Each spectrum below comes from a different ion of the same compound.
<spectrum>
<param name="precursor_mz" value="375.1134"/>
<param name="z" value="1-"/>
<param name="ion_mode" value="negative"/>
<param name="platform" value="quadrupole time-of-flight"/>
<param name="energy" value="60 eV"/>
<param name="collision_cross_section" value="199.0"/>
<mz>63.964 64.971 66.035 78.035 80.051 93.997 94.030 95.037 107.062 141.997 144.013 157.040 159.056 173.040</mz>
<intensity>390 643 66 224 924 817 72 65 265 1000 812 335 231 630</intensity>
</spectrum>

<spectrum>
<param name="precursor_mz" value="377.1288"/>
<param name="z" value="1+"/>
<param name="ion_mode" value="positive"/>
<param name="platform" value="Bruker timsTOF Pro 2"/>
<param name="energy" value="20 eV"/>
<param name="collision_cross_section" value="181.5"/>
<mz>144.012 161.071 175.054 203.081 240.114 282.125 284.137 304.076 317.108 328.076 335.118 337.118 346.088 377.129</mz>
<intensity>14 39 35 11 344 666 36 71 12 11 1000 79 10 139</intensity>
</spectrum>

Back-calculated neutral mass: 376.1207 from 375.1134 as [M-H]-; 376.1215 from 377.1288 as [M+H]+.
formula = C17H20N4O4S
fragments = from the [M+H]+ precursor, 335.118 C15H19N4O3S+, 304.076 C14H14N3O3S+, 282.125 C16H16N3O2+, 240.114 C14H14N3O+, 161.071 C9H9N2O+
smiles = C(=O)(Nc1ccc2c(c1)CCN2C(C)=O)c1cc(S(=O)(=O)NC)cn1C
